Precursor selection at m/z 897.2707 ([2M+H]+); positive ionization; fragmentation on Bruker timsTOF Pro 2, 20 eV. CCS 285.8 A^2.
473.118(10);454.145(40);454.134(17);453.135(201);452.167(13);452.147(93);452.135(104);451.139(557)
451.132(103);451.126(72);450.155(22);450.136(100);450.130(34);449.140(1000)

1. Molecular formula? C23H26Cl2N2O3
2. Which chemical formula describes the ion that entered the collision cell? C46H53Cl4N4O6+
